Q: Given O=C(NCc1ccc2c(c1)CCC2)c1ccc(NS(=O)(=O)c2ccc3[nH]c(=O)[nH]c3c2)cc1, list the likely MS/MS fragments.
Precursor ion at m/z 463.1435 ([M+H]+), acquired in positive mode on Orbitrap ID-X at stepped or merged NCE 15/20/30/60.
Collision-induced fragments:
316.039 : 6
151.050 : 2
131.085 : 100 C10H11+
129.070 : 5 C10H9+
120.044 : 6 C7H6NO+
116.062 : 6 C9H8+
91.054 : 17 C7H7+
